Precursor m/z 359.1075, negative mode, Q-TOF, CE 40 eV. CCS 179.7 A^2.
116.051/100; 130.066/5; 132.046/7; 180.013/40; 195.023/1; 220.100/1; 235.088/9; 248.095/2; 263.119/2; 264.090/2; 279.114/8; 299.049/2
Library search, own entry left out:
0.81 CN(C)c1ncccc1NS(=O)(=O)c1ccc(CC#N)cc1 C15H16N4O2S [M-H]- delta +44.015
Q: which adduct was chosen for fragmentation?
[M-H]-
Formulas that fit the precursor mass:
C18H20N2O4S (+1.1 ppm), C16H22F2N2OS2 (+1.7 ppm), C10H24N4O6S2 (+2.9 ppm), C18H20F4OS (-6.4 ppm), C15H21F5O2S (-9.6 ppm); 106 CHNOPSFCl formulas within 10 ppm
What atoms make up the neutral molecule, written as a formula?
C18H20N2O4S
Product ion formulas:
180.013 C8H6NO2S-, 132.046 C8H6NO-, 116.051 C8H6N-
How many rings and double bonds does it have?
10
Proposed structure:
S(=O)(=O)(NC(COC)c1cccc(OC)c1)c1cccc(C)c1C#N
